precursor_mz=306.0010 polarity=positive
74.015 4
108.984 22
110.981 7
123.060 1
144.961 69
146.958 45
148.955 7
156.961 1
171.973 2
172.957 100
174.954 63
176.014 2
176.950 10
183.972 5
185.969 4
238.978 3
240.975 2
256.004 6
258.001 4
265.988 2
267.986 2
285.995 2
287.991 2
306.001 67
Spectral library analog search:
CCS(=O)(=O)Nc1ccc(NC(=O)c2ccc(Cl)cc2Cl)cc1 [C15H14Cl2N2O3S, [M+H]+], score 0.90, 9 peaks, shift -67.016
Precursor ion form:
[M+H]+
Formula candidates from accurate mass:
C11H7Cl2F2N3O (+1.0 ppm), C9H5F6NO2S (-2.6 ppm), C7H14Cl2N3O2PS (+5.2 ppm), C8H4F5NO6 (-7.1 ppm); 61 CHNOPSFCl formulas within 10 ppm
State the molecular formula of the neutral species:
C11H7Cl2F2N3O
Substructures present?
amide, benzene ring, pyrazole, aryl chloride
What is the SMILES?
O=C(Nc1cnn(C(F)F)c1)c1cc(Cl)cc(Cl)c1
Instrument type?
Bruker timsTOF Pro 2
Energy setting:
20/40/60 eV combined
CCS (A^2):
170.6
